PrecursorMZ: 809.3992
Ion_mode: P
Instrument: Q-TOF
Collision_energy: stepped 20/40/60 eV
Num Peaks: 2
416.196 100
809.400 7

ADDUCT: [2M+Na]+
FORMULA: C23H27N3O3
